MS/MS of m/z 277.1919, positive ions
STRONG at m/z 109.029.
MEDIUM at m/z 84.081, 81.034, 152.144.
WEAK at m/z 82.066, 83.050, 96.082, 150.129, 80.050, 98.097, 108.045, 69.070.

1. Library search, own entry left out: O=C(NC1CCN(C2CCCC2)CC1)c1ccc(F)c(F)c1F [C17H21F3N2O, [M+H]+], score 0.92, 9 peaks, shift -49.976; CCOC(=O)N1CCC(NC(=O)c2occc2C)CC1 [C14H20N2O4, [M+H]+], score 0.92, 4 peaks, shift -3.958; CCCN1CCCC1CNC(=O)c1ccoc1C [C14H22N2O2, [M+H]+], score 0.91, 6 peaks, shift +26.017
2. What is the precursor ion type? [M+H]+
3. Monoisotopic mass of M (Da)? 276.1838
4. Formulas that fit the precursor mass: C13H25FN2O3 (-1.1 ppm), C14H29O3P (-2.9 ppm), C16H24N2O2 (+3.1 ppm), C15H29ClO2 (-3.6 ppm), C11H25ClN6 (+6.2 ppm); 8 CHNOPSFCl formulas within 10 ppm
5. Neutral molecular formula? C16H24N2O2
6. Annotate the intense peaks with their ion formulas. 152.144 C10H18N+; 109.029 C6H5O2+; 84.081 C5H10N+; 83.050 C5H7O+; 82.066 C5H8N+; 81.034 C5H5O+
7. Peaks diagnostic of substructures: 84.081 = tetrahydropyridinium (piperidine type)
8. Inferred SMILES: Cc1cc(C(=O)NC2CCN(C3CCCC3)CC2)co1
9. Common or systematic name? N-(1-cyclopentylpiperidin-4-yl)-5-methylfuran-3-carboxamide
10. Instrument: Bruker timsTOF Pro 2
11. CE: 60 eV
